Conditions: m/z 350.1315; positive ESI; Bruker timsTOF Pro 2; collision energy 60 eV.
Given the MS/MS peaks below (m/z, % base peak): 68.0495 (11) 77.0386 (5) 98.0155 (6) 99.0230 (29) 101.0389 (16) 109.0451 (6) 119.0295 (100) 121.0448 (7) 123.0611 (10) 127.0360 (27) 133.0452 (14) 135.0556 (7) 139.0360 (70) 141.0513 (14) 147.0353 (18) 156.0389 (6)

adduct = [M+H]+
neutral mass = 349.1238
precursor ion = C17H18F2N3O3+
fragments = 141.0513 C8H7F2+, 139.0360 C8H5F2+, 133.0452 C9H6F+, 127.0360 C7H5F2+, 119.0295 C8H4F+
diagnostic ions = 109.0451 = fluorobenzyl, 77.0386 = phenyl
formula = C17H17F2N3O3
rdbe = 10
groups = amide; methoxy; benzene ring; pyrimidine; aryl fluoride
smiles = COCC(NC(=O)c1cc(=O)[nH]c(C2CC2)n1)c1ccc(F)c(F)c1
name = 2-cyclopropyl-N-[1-(3,4-difluorophenyl)-2-methoxyethyl]-6-oxo-1,6-dihydropyrimidine-4-carboxamide
